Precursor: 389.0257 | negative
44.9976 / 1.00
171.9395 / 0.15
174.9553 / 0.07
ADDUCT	[M+HCOO]-
NEUTRAL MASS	344.0273
FORMULA	C15H13BrN4O
SMILES	N#Cc1cc(N2CCC(Oc3ccncc3Br)C2)ccn1
NAME	4-{3-[(3-bromopyridin-4-yl)oxy]pyrrolidin-1-yl}pyridine-2-carbonitrile
INSTRUMENT	Orbitrap ID-X
COLLISION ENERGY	20% (normalized)
